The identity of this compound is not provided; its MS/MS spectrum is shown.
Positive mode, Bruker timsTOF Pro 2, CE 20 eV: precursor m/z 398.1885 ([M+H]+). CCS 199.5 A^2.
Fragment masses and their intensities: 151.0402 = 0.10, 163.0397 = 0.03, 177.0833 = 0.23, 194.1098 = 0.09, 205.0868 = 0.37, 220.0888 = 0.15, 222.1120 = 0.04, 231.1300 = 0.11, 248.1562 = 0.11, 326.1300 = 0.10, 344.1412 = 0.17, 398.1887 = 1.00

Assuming [M+H]+, what neutral mass results? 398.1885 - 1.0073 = 397.1812 Da.
Exam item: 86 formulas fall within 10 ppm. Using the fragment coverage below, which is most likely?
C23H28NO3P +1.4 ppm, 100%
C14H23N9O5 -2.5 ppm, 100%
C22H24FN3O3 +2.7 ppm, 100%
Same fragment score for C22H24FN3O3 and C14H23N9O5; reported formula C22H24FN3O3 (error +2.7 ppm, RDBE 12).
Fragment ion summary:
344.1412 C18H19FN3O3+, loss of C4H6
326.1300 C18H17FN3O2+, loss of C4H8O
222.1120 C12H16NO3+, loss of C10H9FN2
220.0888 C11H11FN3O+, loss of C11H14O2
205.0868 C12H13O3+, loss of C10H12FN3
194.1098 C10H13FN3+, loss of C12H12O3
177.0833 C10H10FN2+, loss of C12H15NO3
163.0397 C9H7O3+, loss of C13H18FN3
151.0402 C8H7O3+, loss of C14H18FN3
Identity: 2-(cyclopropylmethoxy)-N-[2-(4-fluoro-1-methyl-1H-1,3-benzodiazol-2-yl)ethyl]-4-methoxybenzamide, C22H24FN3O3, structure COc1ccc(C(=O)NCCc2nc3c(F)cccc3n2C)c(OCC2CC2)c1.
